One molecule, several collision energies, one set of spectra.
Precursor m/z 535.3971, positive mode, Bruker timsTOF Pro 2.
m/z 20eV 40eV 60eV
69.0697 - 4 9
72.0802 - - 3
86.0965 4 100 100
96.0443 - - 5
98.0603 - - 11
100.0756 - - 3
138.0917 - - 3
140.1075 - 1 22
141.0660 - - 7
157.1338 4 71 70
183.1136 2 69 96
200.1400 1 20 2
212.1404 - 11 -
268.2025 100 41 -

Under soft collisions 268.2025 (C14H26N3O2+) leads; under hard collisions 86.0965 (C5H12N+) leads.
Question: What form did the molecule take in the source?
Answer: [2M+H]+
Question: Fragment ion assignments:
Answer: 268.2025 C14H26N3O2+; 212.1404 C10H18N3O2+; 200.1400 C9H18N3O2+; 183.1136 C9H15N2O2+; 157.1338 C8H17N2O+; 140.1075 C8H14NO+; 98.0603 C5H8NO+; 86.0965 C5H12N+
Question: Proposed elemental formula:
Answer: C14H25N3O2
Question: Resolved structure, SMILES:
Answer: CCCN1CC(CNC(=O)NC2CC2(C)C)CC1=O
Question: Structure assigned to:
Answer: 3-(2,2-dimethylcyclopropyl)-1-[(5-oxo-1-propylpyrrolidin-3-yl)methyl]urea
